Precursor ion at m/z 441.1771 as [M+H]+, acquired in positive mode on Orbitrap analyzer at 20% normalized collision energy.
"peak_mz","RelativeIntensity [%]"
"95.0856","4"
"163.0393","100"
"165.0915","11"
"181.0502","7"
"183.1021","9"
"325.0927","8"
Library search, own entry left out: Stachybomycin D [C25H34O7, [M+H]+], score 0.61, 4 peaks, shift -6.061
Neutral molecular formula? C21H28O10
Peak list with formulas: 325.0927 C15H17O8+, 183.1021 C10H15O3+, 181.0502 C9H9O4+, 165.0915 C10H13O2+, 163.0393 C9H7O3+, 95.0856 C7H11+
